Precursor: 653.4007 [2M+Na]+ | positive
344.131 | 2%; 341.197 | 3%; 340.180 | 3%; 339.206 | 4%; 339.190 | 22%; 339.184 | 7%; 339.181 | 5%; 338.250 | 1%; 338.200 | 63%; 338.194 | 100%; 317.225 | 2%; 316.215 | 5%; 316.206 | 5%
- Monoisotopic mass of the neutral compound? 315.2059
- Determine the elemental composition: C17H25N5O
- Instrument: Bruker timsTOF Pro 2
- Which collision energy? 20 eV
- CCS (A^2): 250.1
